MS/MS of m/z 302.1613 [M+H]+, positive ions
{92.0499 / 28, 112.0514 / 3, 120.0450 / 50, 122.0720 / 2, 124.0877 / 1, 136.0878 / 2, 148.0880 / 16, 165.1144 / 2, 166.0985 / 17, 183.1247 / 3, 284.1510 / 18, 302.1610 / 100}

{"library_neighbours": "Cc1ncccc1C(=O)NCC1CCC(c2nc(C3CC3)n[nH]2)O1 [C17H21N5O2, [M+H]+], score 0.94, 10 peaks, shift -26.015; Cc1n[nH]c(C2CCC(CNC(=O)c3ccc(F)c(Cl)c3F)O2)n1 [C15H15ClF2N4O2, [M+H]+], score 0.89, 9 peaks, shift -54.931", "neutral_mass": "301.1539", "candidate_formulas": "C15H19N5O2 (+0.5 ppm), C9H21F2N5O4 (-7.1 ppm), C11H25ClFN3O3 (-9.4 ppm); 23 CHNOPSFCl formulas within 10 ppm", "formula": "C15H19N5O2", "precursor_ion": "C15H20N5O2+", "fragments": "284.1510 C15H18N5O+; 120.0450 C7H6NO+; 92.0499 C6H6N+", "groups": "amide; pyridine", "smiles": "Cc1n[nH]c(C2CCC(CNC(=O)c3cnccc3C)O2)n1", "instrument": "Bruker timsTOF Pro 2", "collision_energy": "20/40/60 eV combined", "ccs": "172.5"}
